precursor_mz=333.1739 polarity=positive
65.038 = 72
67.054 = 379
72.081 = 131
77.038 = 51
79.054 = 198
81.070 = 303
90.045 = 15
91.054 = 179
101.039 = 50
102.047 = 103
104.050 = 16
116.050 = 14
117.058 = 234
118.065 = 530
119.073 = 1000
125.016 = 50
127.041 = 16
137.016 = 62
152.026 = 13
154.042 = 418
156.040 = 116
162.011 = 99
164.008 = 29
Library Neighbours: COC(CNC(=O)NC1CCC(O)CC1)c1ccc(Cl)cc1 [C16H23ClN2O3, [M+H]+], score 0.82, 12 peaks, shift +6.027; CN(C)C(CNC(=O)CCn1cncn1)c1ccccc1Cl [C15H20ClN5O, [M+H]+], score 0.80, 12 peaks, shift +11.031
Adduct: [M+H]+
Neutral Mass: 332.1655
Formula: C19H25ClN2O
Smiles: O=C(CC1C=CCC1)NCC(c1cccc(Cl)c1)N1CCCC1
Name: N-[2-(3-chlorophenyl)-2-(pyrrolidin-1-yl)ethyl]-2-(cyclopent-2-en-1-yl)acetamide
Instrument: Bruker timsTOF Pro 2
Collision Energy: 60 eV
Ccs: 181.9
